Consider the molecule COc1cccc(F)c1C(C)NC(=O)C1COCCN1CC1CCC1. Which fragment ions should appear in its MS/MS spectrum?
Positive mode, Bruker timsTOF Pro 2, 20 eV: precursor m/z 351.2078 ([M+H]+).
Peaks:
mz[153.072] = 10; mz[154.123] = 100; mz[199.144] = 3; mz[351.209] = 35.
